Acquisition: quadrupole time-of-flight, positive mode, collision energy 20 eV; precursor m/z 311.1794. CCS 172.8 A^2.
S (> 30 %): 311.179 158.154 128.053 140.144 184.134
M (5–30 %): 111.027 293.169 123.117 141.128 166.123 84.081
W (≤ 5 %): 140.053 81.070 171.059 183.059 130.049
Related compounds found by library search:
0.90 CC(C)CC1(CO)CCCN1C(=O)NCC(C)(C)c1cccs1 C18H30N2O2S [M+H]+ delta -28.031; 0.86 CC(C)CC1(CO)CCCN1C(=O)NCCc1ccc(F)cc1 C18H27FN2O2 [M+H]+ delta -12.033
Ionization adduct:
[M+H]+
What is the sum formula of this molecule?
C16H26N2O2S
Fragment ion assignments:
158.154 C9H20NO+, 140.144 C9H18N+, 128.053 C6H10NS+
Structure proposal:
CC(C)CC1(CO)CCCN1C(=O)NCCc1ccsc1
